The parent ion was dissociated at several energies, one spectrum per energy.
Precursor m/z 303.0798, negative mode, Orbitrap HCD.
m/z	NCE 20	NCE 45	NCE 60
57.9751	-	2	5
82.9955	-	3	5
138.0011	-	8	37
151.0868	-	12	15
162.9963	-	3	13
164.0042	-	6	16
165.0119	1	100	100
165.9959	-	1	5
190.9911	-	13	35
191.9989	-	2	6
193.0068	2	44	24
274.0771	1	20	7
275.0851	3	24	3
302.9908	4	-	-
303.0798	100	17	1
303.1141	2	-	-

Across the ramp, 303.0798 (C15H15N2O3S-) is the base peak at the low end and 165.0119 (C7H5N2OS-) at the high end.
1. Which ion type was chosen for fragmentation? [M-H]-
2. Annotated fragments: 275.0851 C14H15N2O2S-, 274.0771 C14H14N2O2S-, 193.0068 C8H5N2O2S-, 190.9911 C8H3N2O2S-, 165.0119 C7H5N2OS-, 164.0042 C7H4N2OS-, 162.9963 C7H3N2OS-, 138.0011 C6H4NOS-
3. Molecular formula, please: C15H16N2O3S
4. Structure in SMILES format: O=C(Nc1nc2cc3c(cc2s1)OCO3)C1CCCCC1
